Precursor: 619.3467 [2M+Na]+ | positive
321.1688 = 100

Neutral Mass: 298.1794
Formula: C17H22N4O
Fragments: 321.1688 C17H22N4NaO+
Instrument: Bruker timsTOF Pro 2
Collision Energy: stepped 20/40/60 eV
Ccs: 232.6
